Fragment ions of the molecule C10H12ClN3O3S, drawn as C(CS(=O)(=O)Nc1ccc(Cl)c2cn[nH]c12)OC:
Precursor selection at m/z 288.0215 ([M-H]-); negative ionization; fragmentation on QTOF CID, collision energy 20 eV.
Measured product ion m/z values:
288.021, 6 <C10H11ClN3O3S->; 255.996, 100 <C9H7ClN3O2S->; 192.034, 5; 166.018, 6 <C7H5ClN3->; 165.010, 9; 146.036, 3
CCS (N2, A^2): 158.4
